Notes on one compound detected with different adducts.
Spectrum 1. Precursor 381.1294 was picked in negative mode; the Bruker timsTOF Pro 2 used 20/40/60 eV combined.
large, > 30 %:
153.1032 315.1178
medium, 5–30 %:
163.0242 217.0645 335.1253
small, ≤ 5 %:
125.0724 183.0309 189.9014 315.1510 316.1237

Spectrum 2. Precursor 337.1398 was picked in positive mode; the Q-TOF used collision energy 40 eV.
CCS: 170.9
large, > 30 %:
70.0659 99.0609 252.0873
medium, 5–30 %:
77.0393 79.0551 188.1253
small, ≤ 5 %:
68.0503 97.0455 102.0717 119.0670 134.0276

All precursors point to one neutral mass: 336.1312 from 381.1294 as [M+HCOO]-; 336.1325 from 337.1398 as [M+H]+.
Q: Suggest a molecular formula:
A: C14H22F2N2O3S
Q: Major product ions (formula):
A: from the [M+HCOO]- precursor, 335.1253 C14H21F2N2O3S-, 315.1178 C14H20FN2O3S-, 153.1032 C8H13N2O-
Q: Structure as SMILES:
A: C1CCC(CS(=O)(=O)N2CCCC2C(=O)NC2CC2)C1(F)F
Q: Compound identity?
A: N-cyclopropyl-1-[(2,2-difluorocyclopentyl)methanesulfonyl]pyrrolidine-2-carboxamide
